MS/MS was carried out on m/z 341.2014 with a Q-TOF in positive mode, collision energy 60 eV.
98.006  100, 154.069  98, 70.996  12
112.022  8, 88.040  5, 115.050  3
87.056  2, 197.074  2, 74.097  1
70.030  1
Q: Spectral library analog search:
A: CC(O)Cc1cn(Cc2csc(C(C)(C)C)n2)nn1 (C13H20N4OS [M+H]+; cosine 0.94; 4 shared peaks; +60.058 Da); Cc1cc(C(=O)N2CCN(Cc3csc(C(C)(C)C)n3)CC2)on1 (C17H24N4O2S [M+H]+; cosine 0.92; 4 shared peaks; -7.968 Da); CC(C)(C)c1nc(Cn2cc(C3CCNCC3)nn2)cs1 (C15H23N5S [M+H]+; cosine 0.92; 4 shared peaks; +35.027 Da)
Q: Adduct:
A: [M+H]+
Q: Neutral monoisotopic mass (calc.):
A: 340.1933
Q: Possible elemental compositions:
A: C16H28N4O2S (+2.4 ppm), C14H33N2O3PS (-2.4 ppm), C15H30ClFN2O3 (+3.6 ppm), C14H30FN2O4P (+4.1 ppm), C20H30ClFO (-8.2 ppm); 34 CHNOPSFCl formulas within 10 ppm
Q: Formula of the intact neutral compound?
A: C16H28N4O2S
Q: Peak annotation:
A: 154.069 C8H12NS+; 98.006 C4H4NS+
Q: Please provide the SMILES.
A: CCC(C)NC(=O)C(C)NC(=O)NCc1csc(C(C)(C)C)n1
